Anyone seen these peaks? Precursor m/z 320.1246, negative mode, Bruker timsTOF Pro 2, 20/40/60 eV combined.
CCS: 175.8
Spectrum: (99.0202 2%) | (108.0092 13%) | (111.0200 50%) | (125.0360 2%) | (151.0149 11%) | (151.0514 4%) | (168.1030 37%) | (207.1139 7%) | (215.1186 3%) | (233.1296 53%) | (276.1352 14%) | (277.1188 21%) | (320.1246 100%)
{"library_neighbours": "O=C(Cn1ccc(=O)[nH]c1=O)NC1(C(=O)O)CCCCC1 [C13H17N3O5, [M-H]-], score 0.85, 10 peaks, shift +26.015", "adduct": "[M-H]-", "formula": "C15H19N3O5", "neutral_losses": "CO2 (carbon dioxide) to 276.1352", "smiles": "O=C(O)C1CC2CCCCC2N1C(=O)Cn1ccc(=O)[nH]c1=O"}
